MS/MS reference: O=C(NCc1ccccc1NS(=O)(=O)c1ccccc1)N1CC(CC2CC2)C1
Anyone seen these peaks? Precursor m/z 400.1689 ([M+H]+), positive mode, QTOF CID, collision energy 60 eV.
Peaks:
Large, over 30%	180.081 167.073
Medium, 5 to 30%	182.097 165.070 147.055 121.077 117.058 112.112 104.049 95.086 77.038 67.054
